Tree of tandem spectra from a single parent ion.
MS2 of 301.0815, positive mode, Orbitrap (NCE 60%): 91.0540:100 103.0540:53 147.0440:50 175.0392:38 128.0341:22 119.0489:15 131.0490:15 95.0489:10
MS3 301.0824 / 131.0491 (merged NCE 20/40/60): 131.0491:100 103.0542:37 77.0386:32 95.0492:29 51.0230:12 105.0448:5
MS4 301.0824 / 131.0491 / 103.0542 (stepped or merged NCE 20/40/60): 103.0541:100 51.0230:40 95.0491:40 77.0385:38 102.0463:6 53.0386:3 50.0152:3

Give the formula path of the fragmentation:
C15H13N2O5+, minus C6H6N2O4 gives C9H7O+, minus CO gives C8H7+
adduct	[M+H]+
formula	C15H12N2O5
smiles	Cc1ocnc1C(=O)NCc1c(C(=O)O)oc2ccccc12
